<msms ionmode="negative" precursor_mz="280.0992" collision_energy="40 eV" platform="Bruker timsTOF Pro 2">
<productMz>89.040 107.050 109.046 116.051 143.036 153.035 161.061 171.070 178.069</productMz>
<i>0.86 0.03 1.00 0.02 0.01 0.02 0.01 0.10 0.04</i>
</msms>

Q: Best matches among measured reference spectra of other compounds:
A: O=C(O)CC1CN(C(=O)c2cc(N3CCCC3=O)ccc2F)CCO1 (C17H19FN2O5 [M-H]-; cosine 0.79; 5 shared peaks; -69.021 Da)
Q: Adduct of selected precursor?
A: [M-H]-
Q: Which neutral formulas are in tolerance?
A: C14H16FNO4 (+0.5 ppm), C12H18F3NOS (+1.3 ppm), C7H13F2N7O3 (+6.0 ppm); 26 CHNOPSFCl formulas within 10 ppm
Q: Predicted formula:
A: C14H16FNO4
Q: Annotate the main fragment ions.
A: 178.069 C10H9FNO-, 109.046 C7H6F-, 89.040 C7H5-
Q: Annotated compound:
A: 4-(2-fluoro-5-methylbenzoyl)-2-methylmorpholine-2-carboxylic acid
Q: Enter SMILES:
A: Cc1ccc(F)c(C(=O)N2CCOC(C)(C(=O)O)C2)c1
